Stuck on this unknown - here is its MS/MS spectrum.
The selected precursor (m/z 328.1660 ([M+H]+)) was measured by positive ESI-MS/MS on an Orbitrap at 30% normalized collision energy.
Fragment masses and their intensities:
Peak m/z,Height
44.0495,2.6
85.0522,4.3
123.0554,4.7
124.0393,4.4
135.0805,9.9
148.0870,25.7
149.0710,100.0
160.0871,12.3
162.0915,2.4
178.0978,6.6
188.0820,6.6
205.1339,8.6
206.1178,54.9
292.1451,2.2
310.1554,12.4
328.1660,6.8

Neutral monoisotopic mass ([M+H]+): 328.1660 - 1.0073 = 327.1587 Da
5 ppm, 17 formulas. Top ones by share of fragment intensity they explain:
C18H21N3O3 +1.3 ppm, 99%
C13H22ClN7O +3.9 ppm, 95%
C12H22N7O2P +4.5 ppm, 94%
Most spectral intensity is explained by C18H21N3O3; it sits at +1.3 ppm with RDBE 10.
Taking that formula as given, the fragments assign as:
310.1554 C18H20N3O2+, loss of water (H2O)
206.1178 C12H16NO2+, loss of C6H6N2O
205.1339 C12H17N2O+, loss of C6H5NO2
188.0820 C10H10N3O+, loss of C8H12O2
178.0978 C9H12N3O+, loss of C9H10O2
160.0871 C9H10N3+, loss of C9H12O3
149.0710 C8H9N2O+, loss of C10H13NO2
148.0870 C8H10N3+, loss of C10H12O3
135.0805 C9H11O+, loss of C9H11N3O2
Which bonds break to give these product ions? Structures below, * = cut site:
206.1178 *CCNC(=O)COc1ccc(C)c(C)c1
149.0710 *CCNC(=O)c1ccccn1
135.0805 *COc1ccc(C)c(C)c1
These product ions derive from Cc1ccc(OCC(=O)NCCNC(=O)c2ccccn2)cc1C, molecular formula C18H21N3O3.
